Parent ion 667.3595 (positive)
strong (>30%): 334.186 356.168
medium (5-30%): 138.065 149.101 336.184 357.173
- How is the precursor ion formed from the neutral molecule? [2M+H]+
- What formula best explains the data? C19H27NO2S
- Rings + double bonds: 7
- Moieties: amide, thioether, benzene ring
- Elucidated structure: CC(NC(=O)CSCC1(C)COC1)c1ccc2c(c1)CCCC2
- Instrument: Bruker timsTOF Pro 2
- Energy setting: 20/40/60 eV combined
- Collision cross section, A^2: 248.7
